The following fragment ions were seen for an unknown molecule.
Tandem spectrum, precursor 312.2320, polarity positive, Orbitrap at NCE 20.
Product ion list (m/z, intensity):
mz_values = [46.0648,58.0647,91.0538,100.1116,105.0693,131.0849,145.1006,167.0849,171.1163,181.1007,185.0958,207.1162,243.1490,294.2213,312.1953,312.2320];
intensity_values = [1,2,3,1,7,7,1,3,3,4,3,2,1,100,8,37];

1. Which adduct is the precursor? [M+H]+
2. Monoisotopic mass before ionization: 311.2249
3. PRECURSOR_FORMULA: C21H30NO+
4. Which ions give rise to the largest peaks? 294.2213 C21H28N+; 181.1007 C14H13+; 131.0849 C10H11+; 105.0693 C8H9+
5. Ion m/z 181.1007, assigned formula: C14H13+
6. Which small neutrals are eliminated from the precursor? H2O (water) to 294.2213
7. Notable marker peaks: 91.0538 = benzyl/tropylium, 58.0647 = dimethyliminium
8. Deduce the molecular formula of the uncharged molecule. C21H29NO
9. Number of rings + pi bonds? 8
10. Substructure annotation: alcohol, tertiary amine, benzene ring
11. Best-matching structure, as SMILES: CN(C)CCCC(C)(O)C(Cc1ccccc1)c1ccccc1
